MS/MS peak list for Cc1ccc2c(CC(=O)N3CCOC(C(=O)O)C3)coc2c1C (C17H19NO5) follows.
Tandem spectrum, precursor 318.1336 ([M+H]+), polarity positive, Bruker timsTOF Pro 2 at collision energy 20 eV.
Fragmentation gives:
mz:86.0600 rel:199 label:C4H8NO+
mz:130.0496 rel:61 label:C5H8NO3+
mz:132.0658 rel:884 label:C5H10NO3+
mz:159.0809 rel:718 label:C11H11O+
mz:187.0756 rel:26 label:C12H11O2+
mz:272.1282 rel:313 label:C16H18NO3+
mz:318.1342 rel:1000 label:C17H20NO5+
